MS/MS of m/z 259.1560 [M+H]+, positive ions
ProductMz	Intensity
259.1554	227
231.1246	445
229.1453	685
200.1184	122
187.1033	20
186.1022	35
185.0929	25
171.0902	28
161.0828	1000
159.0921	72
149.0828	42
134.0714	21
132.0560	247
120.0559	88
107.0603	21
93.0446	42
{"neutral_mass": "258.1481", "formula": "C14H18N4O", "name": "7-{2-methyl-7H-pyrrolo[2,3-d]pyrimidin-4-yl}-1-oxa-7-azaspiro[3.5]nonane", "smiles": "Cc1nc(N2CCC3(CCO3)CC2)c2cc[nH]c2n1", "instrument": "Bruker timsTOF Pro 2", "collision_energy": "40 eV", "ccs": "160.0"}
